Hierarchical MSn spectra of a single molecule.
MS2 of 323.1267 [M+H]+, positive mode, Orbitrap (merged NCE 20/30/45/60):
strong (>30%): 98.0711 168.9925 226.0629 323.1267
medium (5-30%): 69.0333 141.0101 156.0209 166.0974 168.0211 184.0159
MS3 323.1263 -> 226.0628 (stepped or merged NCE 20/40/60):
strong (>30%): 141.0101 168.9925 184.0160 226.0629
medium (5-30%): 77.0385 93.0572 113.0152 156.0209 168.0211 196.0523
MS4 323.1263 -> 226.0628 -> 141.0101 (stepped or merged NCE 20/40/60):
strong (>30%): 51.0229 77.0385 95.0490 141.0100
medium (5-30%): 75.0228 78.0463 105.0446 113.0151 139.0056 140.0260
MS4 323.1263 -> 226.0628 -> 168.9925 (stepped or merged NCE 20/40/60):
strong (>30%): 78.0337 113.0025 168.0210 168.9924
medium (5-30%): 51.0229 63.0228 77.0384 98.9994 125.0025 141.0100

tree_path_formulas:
C15H20ClN4O2+ -(C4H7N3)-> C11H13ClNO2+ -(C4H7NO)-> C7H6ClO+
C15H20ClN4O2+ -(C4H7N3)-> C11H13ClNO2+ -(C4H9)-> C7H4ClNO2+
{"formula": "C15H19ClN4O2", "smiles": "COc1ccc(Cl)cc1NC(=O)C(C)Cn1nc(C)nc1C", "name": "N-(5-chloro-2-methoxyphenyl)-3-(3,5-dimethyl-1H-1,2,4-triazol-1-yl)-2-methylpropanamide"}
